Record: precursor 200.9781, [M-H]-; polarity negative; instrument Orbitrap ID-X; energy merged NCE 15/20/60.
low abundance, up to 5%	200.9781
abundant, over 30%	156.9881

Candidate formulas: C7H7O3PS (+0.1 ppm), C8H7ClO2S (-0.8 ppm), C6HClF2N4 (-2.0 ppm), C4H5F3N2S2 (+3.7 ppm); 7 CHNOPSFCl formulas within 5 ppm. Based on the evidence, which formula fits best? C8H7ClO2S. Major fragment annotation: 156.9881 C7H6ClS-. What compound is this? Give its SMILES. O=C(O)c1cc(C2CC2)c(Cl)s1. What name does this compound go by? 5-chloro-4-cyclopropylthiophene-2-carboxylic acid.
